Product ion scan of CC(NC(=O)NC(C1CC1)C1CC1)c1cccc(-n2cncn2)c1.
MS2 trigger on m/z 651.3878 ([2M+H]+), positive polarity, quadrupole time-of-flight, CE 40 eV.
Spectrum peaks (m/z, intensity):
326.198|100.0 C18H24N5O+,
95.086|41.0 C7H11+,
112.112|10.4 C7H14N+,
215.092|8.3 C11H11N4O+,
155.118|4.8 C8H15N2O+,
309.171|2.4 C18H21N4O+,
172.088|2.1 C10H10N3+
Ion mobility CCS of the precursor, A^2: 251.9
